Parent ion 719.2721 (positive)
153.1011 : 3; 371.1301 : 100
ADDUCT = [2M+Na]+
FORMULA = C14H19F3N4O3
RDBE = 6
INSTRUMENT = Bruker timsTOF Pro 2
COLLISION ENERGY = 20/40/60 eV combined
CCS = 247.9
